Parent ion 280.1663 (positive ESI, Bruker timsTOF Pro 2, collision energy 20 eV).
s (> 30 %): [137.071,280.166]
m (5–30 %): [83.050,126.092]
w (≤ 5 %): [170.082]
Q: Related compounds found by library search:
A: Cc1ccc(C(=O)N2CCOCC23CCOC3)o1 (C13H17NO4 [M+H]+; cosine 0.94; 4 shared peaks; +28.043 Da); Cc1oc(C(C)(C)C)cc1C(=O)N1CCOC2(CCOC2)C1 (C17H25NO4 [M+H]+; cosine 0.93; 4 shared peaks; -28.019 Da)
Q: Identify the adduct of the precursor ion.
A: [M+H]+
Q: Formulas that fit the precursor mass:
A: C14H21N3O3 (+2.6 ppm), C12H23F2N3S (+3.4 ppm), C13H26ClNO3 (-3.9 ppm), C12H18FN7 (-6.3 ppm), C11H25N3O3S (-9.5 ppm); 11 CHNOPSFCl formulas within 10 ppm
Q: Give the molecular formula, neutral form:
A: C14H21N3O3
Q: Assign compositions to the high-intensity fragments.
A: 137.071 C7H9N2O+, 126.092 C7H12NO+, 83.050 C5H7O+
Q: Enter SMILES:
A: O1CCN(C(=O)c2cn(C)nc2CC)CC12CCOC2
